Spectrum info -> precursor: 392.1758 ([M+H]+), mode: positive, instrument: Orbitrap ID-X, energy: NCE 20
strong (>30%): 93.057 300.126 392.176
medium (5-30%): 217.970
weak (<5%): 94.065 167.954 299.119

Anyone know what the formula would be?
C26H21N3O
Resolved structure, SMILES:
O=C1N(c2ccccc2)c2ccccc2C1(Cc1ccncc1)Cc1ccncc1
Structure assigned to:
Linopirdine
